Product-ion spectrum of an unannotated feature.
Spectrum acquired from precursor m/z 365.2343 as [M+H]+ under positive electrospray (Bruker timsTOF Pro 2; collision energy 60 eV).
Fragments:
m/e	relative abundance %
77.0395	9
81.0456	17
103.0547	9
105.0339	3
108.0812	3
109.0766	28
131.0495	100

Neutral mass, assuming [M+H]+: 365.2343 - 1.0073 = 364.2270 Da.
Formula: C22H28N4O, +2.0 ppm, RDBE 11 (one of 29 candidates at 10 ppm).
Diagnostic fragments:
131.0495 C9H7O+, loss of C13H22N4
109.0766 C6H9N2+, loss of C16H20N2O
108.0812 C7H10N+, loss of C15H19N3O
103.0547 C8H7+, loss of C14H22N4O
81.0456 C4H5N2+, loss of C18H24N2O
77.0395 C6H5+, loss of C16H24N4O; phenyl
Annotation: CCn1ccnc1CN(Cc1cc2ccccc2o1)C1CC12CCNCC2, C22H28N4O
